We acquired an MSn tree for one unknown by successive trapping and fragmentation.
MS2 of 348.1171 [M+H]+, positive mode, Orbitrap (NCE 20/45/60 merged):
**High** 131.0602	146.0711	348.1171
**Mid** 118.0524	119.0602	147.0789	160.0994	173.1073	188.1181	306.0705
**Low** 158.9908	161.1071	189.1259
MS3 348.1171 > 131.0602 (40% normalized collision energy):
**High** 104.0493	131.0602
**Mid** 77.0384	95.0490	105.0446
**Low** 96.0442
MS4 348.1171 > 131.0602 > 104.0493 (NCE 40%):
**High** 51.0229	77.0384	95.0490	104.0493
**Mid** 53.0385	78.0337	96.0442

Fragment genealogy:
C17H19FN3O2S+ -(C9H12FNO2S)-> C8H7N2+ -(CHN)-> C7H6N+
{"formula": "C17H18FN3O2S", "smiles": "c1cc2c(cc1CNS(=O)(=O)c1ccc(F)cc1)ncn2CCC", "name": "4-FLUORO-N-[(1-PROPYL-1H-1,3-BENZODIAZOL-5-YL)METHYL]BENZENE-1-SULFONAMIDE"}
